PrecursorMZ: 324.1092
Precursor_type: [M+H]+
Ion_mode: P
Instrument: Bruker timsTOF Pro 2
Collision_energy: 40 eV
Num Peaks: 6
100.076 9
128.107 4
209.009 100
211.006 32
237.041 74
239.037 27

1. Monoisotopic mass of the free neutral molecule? 323.1012
2. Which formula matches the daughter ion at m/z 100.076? C5H10NO+
3. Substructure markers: 100.076 = methylene-morpholinium
4. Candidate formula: C13H17ClF3N3O
5. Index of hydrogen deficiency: 5
6. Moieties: tertiary amine, aniline nitrogen, pyridine, morpholine, trifluoromethyl, aryl chloride
7. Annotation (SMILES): FC(F)(F)c1cnc(NCCCN2CCOCC2)c(Cl)c1
